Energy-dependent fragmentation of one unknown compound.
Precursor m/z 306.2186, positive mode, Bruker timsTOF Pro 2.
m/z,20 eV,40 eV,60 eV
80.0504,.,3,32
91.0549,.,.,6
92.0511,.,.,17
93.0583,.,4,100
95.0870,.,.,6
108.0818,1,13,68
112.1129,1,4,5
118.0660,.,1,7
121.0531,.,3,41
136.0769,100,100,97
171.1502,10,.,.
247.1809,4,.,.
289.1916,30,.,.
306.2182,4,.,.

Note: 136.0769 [C8H10NO+] is the top peak at low CE, replaced by 93.0583 [C6H7N+] once the energy is high.
Which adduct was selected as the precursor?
[M+H]+
Annotated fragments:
289.1916 C17H25N2O2+; 171.1502 C9H19N2O+; 136.0769 C8H10NO+; 121.0531 C7H7NO+; 108.0818 C7H10N+; 93.0583 C6H7N+; 92.0511 C6H6N+; 80.0504 C5H6N+
Anyone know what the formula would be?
C17H27N3O2
What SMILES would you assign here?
CC(C)c1[nH]ccc1C(=O)NC(CC(N)=O)C1CCCCC1
